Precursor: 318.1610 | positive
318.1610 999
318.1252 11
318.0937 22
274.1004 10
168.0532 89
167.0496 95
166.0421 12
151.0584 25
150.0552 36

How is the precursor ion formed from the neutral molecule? [M]+
What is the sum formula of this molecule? C20H20N3O+
Compound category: Phenoxazines
Identity: nile blue(1+)
Propose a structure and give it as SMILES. CC[N+](CC)=c1ccc2nc3c(cc(N)c4ccccc43)oc-2c1
Instrument: Orbitrap ID-X
CE: NCE 20
